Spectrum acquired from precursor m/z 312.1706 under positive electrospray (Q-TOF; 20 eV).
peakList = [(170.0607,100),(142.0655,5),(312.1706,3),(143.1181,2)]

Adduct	[M+H]+
Candidate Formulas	C18H21N3O2 (-0.2 ppm), C16H20F3N3 (+7.7 ppm), C14H17N9 (+8.5 ppm); 26 CHNOPSFCl formulas within 10 ppm
Formula	C18H21N3O2
Smiles	CC1CCC(C(N)=O)CN1C(=O)Cc1cccc2cccnc12
